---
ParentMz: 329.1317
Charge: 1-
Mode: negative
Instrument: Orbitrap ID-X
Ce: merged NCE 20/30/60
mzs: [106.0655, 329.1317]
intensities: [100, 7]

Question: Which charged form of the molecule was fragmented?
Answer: [M-H]-
Question: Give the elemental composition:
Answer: C18H22N2O2S
Question: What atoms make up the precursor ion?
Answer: C18H21N2O2S-
Question: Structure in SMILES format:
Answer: Cc1ccccc1NC(=O)NCC1(c2cccs2)CCOCC1
